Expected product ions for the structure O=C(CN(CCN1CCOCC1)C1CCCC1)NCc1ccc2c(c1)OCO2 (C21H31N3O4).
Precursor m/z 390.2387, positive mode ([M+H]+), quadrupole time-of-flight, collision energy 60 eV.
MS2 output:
m/z	Int. (%)
70.065	15
77.039	6
79.054	3
84.081	9
86.097	3
105.034	3
114.092	100
135.045	78
CCS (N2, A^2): 195.3
